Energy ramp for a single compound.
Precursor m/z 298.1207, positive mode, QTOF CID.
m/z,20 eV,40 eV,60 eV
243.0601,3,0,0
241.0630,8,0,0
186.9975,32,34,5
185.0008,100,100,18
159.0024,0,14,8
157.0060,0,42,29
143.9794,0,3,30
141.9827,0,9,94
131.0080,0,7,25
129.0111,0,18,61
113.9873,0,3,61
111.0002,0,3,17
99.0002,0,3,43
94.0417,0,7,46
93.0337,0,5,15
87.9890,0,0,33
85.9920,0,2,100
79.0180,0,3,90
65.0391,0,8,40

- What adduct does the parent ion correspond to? [M+H]+
- Fragment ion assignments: 185.0008 C8H6ClO3+; 157.0060 C7H6ClO2+; 129.0111 C6H6ClO+; 111.0002 C6H4Cl+
- Predicted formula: C15H20ClNO3
- Annotation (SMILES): c1(Cl)cc(C(=O)NC2CC2)cc(OC)c1OCC(C)C
